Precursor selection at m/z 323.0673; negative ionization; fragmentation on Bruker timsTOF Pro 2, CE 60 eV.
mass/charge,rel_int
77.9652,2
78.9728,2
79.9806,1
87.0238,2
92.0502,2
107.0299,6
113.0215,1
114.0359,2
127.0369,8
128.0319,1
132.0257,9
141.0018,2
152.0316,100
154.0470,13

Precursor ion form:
[M-H]-
Identify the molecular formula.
C15H14F2N2O2S
Q: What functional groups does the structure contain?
aniline nitrogen; sulfonamide; benzene ring; aryl fluoride
SMILES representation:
NS(=O)(=O)c1ccccc1CN1CCc2c(F)cc(F)cc21
